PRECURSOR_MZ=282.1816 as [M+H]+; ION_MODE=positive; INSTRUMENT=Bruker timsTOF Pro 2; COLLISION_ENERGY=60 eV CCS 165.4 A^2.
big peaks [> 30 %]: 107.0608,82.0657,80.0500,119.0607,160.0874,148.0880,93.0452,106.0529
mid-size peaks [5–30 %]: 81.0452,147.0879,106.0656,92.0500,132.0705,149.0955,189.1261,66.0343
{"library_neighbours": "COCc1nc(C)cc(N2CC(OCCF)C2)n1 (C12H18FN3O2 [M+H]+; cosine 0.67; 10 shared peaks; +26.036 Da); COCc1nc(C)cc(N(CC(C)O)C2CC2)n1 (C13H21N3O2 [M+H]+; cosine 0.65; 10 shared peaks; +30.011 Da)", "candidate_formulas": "C14H23N3O3 (+1.4 ppm), C12H25F2N3S (+2.1 ppm), C13H28ClNO3 (-5.1 ppm); 10 CHNOPSFCl formulas within 10 ppm", "formula": "C14H23N3O3", "groups": "alcohol, methoxy, piperidine, pyrimidine", "name": "2-({1-[2-(methoxymethyl)-6-methylpyrimidin-4-yl]piperidin-3-yl}oxy)ethan-1-ol", "smiles": "COCc1nc(C)cc(N2CCCC(OCCO)C2)n1"}
